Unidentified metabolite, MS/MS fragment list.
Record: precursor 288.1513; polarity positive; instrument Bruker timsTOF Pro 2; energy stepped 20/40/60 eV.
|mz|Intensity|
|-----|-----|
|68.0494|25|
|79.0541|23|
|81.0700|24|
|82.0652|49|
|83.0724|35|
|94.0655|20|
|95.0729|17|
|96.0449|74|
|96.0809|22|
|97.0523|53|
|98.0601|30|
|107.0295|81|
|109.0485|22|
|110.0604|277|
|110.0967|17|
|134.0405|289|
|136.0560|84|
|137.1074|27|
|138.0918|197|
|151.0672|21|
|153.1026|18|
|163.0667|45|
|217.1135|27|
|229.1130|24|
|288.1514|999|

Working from [M+H]+: M = 288.1513 - 1.0073 = 287.1440 Da.
My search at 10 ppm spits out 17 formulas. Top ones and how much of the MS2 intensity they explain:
C13H19F2N3O2 -1.8 ppm, 70%
C16H18FN3O +2.2 ppm, 95%
C11H21N5O2S +8.5 ppm, 70%
C13H22FN3OS -9.5 ppm, 72%
Note: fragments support C16H18FN3O best. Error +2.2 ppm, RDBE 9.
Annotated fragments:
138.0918 C8H12NO+, loss of C8H7FN2
136.0560 C8H7FN+, loss of C8H12N2O
134.0405 C8H5FN+, loss of C8H14N2O
110.0604 C6H8NO+, loss of C10H11FN2
107.0295 C7H4F+, loss of C9H15N3O
Annotation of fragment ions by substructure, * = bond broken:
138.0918 *CCCC1C(=O)N(C)CC1*
136.0560 *Cc1cc(F)ccc1C#N
134.0405 *Cc1cc(F)ccc1C#N
110.0604 *CC1C(=O)N(C)CC1*
Record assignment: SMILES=CN1CC2C(CCCN2Cc2cc(F)ccc2C#N)C1=O; formula=C16H18FN3O
